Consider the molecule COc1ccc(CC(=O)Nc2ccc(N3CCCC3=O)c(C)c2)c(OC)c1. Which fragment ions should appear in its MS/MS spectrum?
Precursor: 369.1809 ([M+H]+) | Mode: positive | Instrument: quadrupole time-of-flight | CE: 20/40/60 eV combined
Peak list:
+++, > 30 %: [369.1812 [C21H25N2O4+] 191.1187 [C11H15N2O+] 151.0761 [C9H11O2+] 121.0652 [C8H9O+]]
++, 5–30 %: [106.0655 [C7H8N+] 91.0544 [C7H7+] 77.0387 [C6H5+]]
+, ≤ 5 %: [176.0950 [C10H12N2O+] 106.0416 [C7H6O+]]
Collision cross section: 199.8
